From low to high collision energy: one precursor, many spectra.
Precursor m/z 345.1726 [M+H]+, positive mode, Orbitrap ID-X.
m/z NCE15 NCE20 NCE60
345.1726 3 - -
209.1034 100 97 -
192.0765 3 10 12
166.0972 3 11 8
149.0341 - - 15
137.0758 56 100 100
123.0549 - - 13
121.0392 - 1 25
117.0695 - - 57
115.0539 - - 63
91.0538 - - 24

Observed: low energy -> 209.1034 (C9H13N4O2+) base peak; high energy -> 137.0758 (C9H10F+) base peak.
FORMULA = C18H21FN4O2
SMILES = Cc1cc(F)ccc1C(C)NC(=O)Nc1ccc(C(=O)N(C)C)cn1
